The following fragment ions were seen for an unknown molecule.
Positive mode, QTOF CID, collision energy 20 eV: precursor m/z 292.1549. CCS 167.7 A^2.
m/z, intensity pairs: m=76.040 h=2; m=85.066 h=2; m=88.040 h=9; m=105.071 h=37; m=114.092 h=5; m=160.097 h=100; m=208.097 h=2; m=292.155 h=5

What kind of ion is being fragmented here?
[M+H]+
Neutral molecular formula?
C16H21NO4
Predicted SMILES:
Cc1cccc(CC(=O)N(CC(=O)O)C2CCOCC2)c1
